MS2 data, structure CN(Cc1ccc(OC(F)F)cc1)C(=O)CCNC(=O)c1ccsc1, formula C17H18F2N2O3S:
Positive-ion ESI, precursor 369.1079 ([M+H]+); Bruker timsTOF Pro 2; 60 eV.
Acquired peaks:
+++ 30-100% at m/z 107.049 [C7H7O+],110.990 [C5H3OS+].
++ 5-30% at m/z 77.038 [C6H5+],157.047 [C8H7F2O+].
+ 0-5% at m/z 82.995 [C4H3S+],112.986.
